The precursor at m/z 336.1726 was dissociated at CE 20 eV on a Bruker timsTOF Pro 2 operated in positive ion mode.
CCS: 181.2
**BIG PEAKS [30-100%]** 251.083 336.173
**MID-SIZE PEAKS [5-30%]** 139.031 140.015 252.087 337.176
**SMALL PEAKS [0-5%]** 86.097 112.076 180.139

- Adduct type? [M+H]+
- Monoisotopic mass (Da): 335.1645
- Which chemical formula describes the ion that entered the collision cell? C17H23FN3O3+
- Product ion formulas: 251.083 C12H12FN2O3+, 140.015 C6H3FNO2+, 139.031 C6H4FN2O+, 112.076 C6H10NO+, 86.097 C5H12N+
- Provide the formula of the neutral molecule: C17H22FN3O3
- Structural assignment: O=C(NC1CCC(C(=O)N2CCCCC2)C1)c1cc(F)cnc1O
